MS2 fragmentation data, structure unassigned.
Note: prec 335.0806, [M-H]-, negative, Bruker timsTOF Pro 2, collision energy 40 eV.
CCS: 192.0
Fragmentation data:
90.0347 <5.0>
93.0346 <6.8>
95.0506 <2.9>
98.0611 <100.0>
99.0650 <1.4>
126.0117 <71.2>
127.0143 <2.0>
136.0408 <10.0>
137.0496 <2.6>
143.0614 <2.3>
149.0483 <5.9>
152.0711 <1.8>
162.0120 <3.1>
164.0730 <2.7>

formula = C16H17ClN2O4
smiles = CN(C(=O)C1(C(=O)O)CC1)C1CCN(c2ccccc2Cl)C1=O
